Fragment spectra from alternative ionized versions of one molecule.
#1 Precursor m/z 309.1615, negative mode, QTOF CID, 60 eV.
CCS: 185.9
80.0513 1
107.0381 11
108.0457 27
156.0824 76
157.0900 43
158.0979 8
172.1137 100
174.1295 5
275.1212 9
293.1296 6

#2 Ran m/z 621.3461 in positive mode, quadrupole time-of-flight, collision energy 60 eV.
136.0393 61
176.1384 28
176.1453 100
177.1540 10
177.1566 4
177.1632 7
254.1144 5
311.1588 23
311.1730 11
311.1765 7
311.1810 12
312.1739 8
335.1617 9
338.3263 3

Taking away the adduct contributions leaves 310.1688 from 309.1615 as [M-H]-, 310.1694 from 621.3461 as [2M+H]+.
What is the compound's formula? C19H22N2O2. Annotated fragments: from the [2M+H]+ precursor, 311.1765 C19H23N2O2+, 176.1453 C12H18N+, 136.0393 C7H6NO2+. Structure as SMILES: Cc1cc(=O)c(C(=O)N2CCc3cc(C(C)(C)C)ccc32)c[nH]1. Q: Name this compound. 5-(5-tert-butyl-2,3-dihydro-1H-indole-1-carbonyl)-2-methyl-1,4-dihydropyridin-4-one.
